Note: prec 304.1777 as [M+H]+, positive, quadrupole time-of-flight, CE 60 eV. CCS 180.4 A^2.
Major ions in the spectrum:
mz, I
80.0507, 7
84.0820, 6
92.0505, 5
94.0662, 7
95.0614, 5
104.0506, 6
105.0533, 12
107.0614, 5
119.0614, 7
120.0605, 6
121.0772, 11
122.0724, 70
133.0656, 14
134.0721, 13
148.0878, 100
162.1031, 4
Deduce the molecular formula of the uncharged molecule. C15H21N5O2. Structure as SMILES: Cc1c(-c2cc(CN3CCCNC(=O)C3C)on2)cnn1C.
